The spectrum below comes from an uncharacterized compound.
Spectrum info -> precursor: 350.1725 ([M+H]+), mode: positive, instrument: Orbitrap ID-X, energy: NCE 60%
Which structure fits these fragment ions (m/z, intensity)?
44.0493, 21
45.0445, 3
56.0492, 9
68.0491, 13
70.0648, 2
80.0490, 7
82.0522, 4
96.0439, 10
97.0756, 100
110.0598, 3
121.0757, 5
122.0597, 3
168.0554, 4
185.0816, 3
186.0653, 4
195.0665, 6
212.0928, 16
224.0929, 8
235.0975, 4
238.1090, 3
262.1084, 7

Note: [M+H]+ assumed; M = 350.1725 - 1.0073 = 349.1652 Da.
Formula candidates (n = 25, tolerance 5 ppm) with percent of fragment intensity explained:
C18H19N7O +0.3 ppm, 100%
C14H24FN3O6 +0.9 ppm, 97%
C15H28FN3OS2 -1.6 ppm, 97%
C10H23N9O3S +2.2 ppm, 98%
C15H20FN7O2 -2.9 ppm, 89%
Preferred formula C18H19N7O -- +0.3 ppm, RDBE 13, strongest fragment support.
Proposed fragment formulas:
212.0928 C11H10N5+, loss of C7H10N2O
97.0756 C5H9N2+, loss of C13H11N5O
96.0439 C5H6NO+, loss of C13H14N6
68.0491 C4H6N+, loss of C14H14N6O
44.0493 C2H6N+, loss of C16H14N6O
Substructures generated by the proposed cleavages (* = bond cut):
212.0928 *N(*)c1ncnc2c1cnn2-c1ccccc1
Answer: C18H19N7O, O=C1CC2(CN(c3ncnc4c3cnn4-c3ccccc3)C2)NCCN1
